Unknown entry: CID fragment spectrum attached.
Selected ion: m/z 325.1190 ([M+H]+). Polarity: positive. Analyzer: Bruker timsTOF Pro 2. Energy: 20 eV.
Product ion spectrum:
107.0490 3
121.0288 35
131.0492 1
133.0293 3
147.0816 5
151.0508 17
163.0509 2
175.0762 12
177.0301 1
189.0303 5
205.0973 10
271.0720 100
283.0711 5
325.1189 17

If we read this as [M+H]+, the neutral should be 325.1190 - 1.0073 = 324.1117 Da.
At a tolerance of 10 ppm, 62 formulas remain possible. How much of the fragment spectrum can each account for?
C11H16N8O2S +0.1 ppm, 98%
C18H16N2O4 +2.2 ppm, 100%
C13H17ClN6O2 +4.9 ppm, 100%
C12H17N6O3P +5.4 ppm, 100%
Tie-break: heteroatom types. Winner C18H16N2O4 (+2.2 ppm, RDBE 12); runner-up C13H17ClN6O2 needs more element kinds.
Observed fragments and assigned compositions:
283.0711 C15H11N2O4+, loss of C3H6
271.0720 C14H11N2O4+, loss of C4H6
175.0762 C11H11O2+, loss of C7H6N2O2
151.0508 C7H7N2O2+, loss of C11H10O2
147.0816 C10H11O+, loss of C8H6N2O3
133.0293 C8H5O2+, loss of C10H12N2O2
121.0288 C7H5O2+, loss of C11H12N2O2
107.0490 C7H7O+, loss of C11H10N2O3
Cleavage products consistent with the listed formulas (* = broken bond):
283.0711 *COc1ccccc1C(=O)Nc1ccc2oc(=O)[nH]c2c1
271.0720 *Oc1ccccc1C(=O)Nc1ccc2oc(=O)[nH]c2c1
175.0762 *C(=O)c1ccccc1OCC1CC1
151.0508 *Nc1ccc2oc(=O)[nH]c2c1
Compound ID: 2-(cyclopropylmethoxy)-N-(2-oxo-2,3-dihydro-1,3-benzoxazol-5-yl)benzamide; molecular formula C18H16N2O4; SMILES O=C(Nc1ccc2oc(=O)[nH]c2c1)c1ccccc1OCC1CC1
